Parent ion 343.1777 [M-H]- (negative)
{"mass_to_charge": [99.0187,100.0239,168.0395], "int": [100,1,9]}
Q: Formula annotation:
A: C18H24N4O3
Q: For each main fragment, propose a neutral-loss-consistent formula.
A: 168.0395 C6H6N3O3-; 99.0187 C3H3N2O2-
Q: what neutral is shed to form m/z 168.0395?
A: C12H17N
Q: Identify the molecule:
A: 4-benzyl-N-[2-(2,5-dioxoimidazolidin-1-yl)ethyl]piperidine-1-carboxamide
Q: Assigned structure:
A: O=C(NCCN1C(=O)CNC1=O)N1CCC(Cc2ccccc2)CC1
Q: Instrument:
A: Bruker timsTOF Pro 2
Q: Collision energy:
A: 40 eV
Q: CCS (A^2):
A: 201.8
